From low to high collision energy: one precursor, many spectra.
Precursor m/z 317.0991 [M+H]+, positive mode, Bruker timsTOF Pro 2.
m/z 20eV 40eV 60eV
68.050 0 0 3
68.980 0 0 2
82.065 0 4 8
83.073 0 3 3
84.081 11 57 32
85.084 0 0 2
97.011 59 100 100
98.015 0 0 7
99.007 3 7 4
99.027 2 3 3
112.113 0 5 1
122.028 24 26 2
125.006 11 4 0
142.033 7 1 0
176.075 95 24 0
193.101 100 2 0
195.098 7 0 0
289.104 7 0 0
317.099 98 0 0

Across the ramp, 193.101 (C7H17N2O2S+) is the base peak at the low end and 97.011 (C5H5S+) at the high end.
Fragments	193.101 C7H17N2O2S+; 176.075 C7H14NO2S+; 125.006 C6H5OS+; 122.028 C3H8NO2S+; 97.011 C5H5S+; 84.081 C5H10N+
Formula	C13H20N2O3S2
Smiles	CCS(=O)(=O)N1CCC(NC(=O)Cc2cccs2)CC1
